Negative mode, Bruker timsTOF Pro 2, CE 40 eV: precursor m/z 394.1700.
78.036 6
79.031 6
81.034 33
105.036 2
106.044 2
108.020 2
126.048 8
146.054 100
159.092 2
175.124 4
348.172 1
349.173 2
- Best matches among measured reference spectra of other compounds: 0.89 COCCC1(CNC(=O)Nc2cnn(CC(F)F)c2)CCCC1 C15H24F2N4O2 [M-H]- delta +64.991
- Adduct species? [M+HCOO]-
- Which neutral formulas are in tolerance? C17H21F2N5O (+1.1 ppm), C16H28FNO4S (-1.5 ppm), C12H27F3N3O3P (-6.9 ppm); 39 CHNOPSFCl formulas within 10 ppm
- State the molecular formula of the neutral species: C17H21F2N5O
- Annotated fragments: 146.054 C5H6F2N3-; 81.034 C5H5O-; 79.031 C4H3N2-
- Enter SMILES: O=C(Nc1cnn(CC(F)F)c1)NC1CCCN(c2ccccc2)C1
